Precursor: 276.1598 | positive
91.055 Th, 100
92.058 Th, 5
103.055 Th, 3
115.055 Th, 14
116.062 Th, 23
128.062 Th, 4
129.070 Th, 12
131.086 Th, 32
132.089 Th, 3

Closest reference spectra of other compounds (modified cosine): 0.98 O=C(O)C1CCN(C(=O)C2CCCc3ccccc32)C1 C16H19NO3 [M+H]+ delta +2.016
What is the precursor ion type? [M+H]+
What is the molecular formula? C16H21NO3
Exercise: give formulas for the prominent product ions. 131.086 C10H11+, 116.062 C9H8+, 91.055 C7H7+
Structurally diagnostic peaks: 91.055 = benzyl/tropylium
In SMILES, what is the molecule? CC(NC(=O)C1CCc2ccccc2C1)C(C)C(=O)O
Instrument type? Bruker timsTOF Pro 2
Energy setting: 60 eV
Collision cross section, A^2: 161.4
